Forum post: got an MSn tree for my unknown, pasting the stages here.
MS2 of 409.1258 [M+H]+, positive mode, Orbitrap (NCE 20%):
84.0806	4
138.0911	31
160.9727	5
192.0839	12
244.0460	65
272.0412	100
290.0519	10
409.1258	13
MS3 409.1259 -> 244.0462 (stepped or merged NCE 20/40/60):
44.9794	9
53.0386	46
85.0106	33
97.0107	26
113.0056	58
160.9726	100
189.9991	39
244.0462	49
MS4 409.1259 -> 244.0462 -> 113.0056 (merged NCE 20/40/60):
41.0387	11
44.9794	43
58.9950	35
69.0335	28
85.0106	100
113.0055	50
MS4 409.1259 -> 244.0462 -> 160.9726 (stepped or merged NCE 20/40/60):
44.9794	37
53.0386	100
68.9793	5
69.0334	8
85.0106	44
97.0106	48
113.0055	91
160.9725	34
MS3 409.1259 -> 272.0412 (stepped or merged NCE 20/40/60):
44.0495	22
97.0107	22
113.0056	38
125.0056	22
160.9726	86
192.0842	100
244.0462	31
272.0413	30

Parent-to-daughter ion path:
C19H25N2O4S2+ -(C9H11NO2)-> C10H14NO2S2+ -(C5H9N)-> C5H5O2S2+
C19H25N2O4S2+ -(C8H11NO)-> C11H14NO3S2+
{"formula": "C19H24N2O4S2", "smiles": "COc1ccc(NC(=O)C2CCCN(S(=O)(=O)c3ccc(C)s3)C2)cc1C"}
